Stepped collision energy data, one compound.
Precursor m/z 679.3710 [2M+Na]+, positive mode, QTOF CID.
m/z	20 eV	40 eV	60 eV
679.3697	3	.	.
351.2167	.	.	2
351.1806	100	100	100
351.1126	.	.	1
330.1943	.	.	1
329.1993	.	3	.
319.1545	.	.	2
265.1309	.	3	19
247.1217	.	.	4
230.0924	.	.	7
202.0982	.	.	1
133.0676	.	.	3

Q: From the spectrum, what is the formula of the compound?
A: C18H24N4O2
Q: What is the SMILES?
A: COCc1n[nH]c(C2CCCCN2C(=O)c2cc(C)ccc2C)n1
